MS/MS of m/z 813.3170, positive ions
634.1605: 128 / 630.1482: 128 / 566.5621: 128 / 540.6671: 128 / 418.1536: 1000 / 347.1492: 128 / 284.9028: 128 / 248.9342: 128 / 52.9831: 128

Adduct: [2M+Na]+
Formula: C22H22FN3O3
Instrument: Bruker timsTOF Pro 2
Collision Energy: 20 eV
Ccs: 282.4
